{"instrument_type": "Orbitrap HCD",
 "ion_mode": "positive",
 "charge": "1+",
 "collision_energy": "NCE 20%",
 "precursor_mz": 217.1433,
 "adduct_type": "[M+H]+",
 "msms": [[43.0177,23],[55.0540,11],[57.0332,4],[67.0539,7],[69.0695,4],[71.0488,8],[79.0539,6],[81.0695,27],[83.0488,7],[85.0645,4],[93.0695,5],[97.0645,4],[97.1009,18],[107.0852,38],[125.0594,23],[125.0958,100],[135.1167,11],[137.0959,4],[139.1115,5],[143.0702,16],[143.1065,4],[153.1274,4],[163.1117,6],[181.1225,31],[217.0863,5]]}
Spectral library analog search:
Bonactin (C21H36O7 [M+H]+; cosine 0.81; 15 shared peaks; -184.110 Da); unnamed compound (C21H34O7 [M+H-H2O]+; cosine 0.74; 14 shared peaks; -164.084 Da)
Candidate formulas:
C11H20O4 (-0.6 ppm)
Give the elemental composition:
C11H20O4
Give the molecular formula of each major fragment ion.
181.1225 C11H17O2+; 125.0958 C8H13O+; 125.0594 C7H9O2+; 107.0852 C8H11+; 81.0695 C6H9+
Any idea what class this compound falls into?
Organoheterocyclic compounds / Oxolanes
Which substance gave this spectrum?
Homononactinic acid
Inferred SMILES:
O=C(O)C(C)C1CCC(CC(O)CC)O1
